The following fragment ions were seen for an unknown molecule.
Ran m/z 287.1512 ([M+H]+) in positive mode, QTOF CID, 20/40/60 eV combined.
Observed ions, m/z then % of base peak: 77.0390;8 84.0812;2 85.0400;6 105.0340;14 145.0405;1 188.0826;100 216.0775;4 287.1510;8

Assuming [M+H]+, what neutral mass results? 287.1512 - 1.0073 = 286.1439 Da.
Of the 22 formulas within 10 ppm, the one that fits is C15H18N4O2 (+3.3 ppm, RDBE 9).
What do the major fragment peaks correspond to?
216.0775 C11H10N3O2+, loss of pyrrolidine (C4H9N)
188.0826 C10H10N3O+, loss of C5H9NO
85.0400 C3H5N2O+, loss of C12H14N2O
77.0390 C6H5+, loss of C9H14N4O2; phenyl
Suggested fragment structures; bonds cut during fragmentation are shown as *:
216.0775 *C(=O)CN(C)c1noc(-c2ccccc2)n1
188.0826 *CN(C)c1noc(-c2ccccc2)n1
77.0390 *c1ccccc1
Output: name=2-[methyl(5-phenyl-1,2,4-oxadiazol-3-yl)amino]-1-(pyrrolidin-1-yl)ethan-1-one; formula=C15H18N4O2; smiles=CN(CC(=O)N1CCCC1)c1noc(-c2ccccc2)n1
